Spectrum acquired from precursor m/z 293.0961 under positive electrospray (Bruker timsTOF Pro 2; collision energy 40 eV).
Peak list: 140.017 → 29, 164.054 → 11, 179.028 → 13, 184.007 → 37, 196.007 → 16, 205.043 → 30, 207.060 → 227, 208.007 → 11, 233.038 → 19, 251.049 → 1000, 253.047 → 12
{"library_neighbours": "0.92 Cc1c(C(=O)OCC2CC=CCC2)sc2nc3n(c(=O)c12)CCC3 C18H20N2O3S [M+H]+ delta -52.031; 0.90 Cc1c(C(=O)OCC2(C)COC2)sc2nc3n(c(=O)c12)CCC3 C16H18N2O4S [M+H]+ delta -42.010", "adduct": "[M+H]+", "candidate_formulas": "C14H16N2O3S (+2.3 ppm), C10H20F3O2PS (+5.0 ppm), C11H14F2N2O5 (+6.0 ppm); 46 CHNOPSFCl formulas within 10 ppm", "formula": "C14H16N2O3S", "neutral_losses": "C3H6 (propene) to 251.049", "rdbe": "8", "smiles": "Cc1c(C(=O)OC(C)C)sc2nc3n(c(=O)c12)CCC3"}
